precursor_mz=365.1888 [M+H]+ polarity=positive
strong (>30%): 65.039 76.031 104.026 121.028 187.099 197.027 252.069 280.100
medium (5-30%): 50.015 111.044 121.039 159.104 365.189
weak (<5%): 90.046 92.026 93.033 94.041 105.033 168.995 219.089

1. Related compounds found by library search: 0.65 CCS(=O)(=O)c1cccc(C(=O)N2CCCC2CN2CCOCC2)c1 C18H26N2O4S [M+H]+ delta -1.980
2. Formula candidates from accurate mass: C22H24F4 (+0.3 ppm), C19H28N2O3S (-1.5 ppm), C10H27F2N6O4P (+4.3 ppm); 28 CHNOPSFCl formulas within 5 ppm
3. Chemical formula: C19H28N2O3S
4. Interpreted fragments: 280.100 C14H18NO3S+, 252.069 C12H14NO3S+, 187.099 C12H13NO+, 104.026 C7H4O+, 65.039 C5H5+
5. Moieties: amide, sulfone, tertiary amine, benzene ring, piperidine, pyrrolidine
6. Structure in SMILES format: CCS(=O)(=O)c1ccc(C(=O)N2CCCC2CN2CCCCC2)cc1
7. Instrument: Orbitrap ID-X, MSn scans merged into one pseudo-MS2
8. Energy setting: stepped or merged NCE 20/40/45/60
